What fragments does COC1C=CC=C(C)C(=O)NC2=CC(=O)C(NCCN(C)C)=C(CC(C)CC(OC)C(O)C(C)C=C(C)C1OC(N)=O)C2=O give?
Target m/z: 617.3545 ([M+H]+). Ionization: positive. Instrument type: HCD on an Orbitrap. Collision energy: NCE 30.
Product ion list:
strong (>30%): 58.0649
medium (5-30%): 72.0805
weak (<5%): 159.1167 187.1117
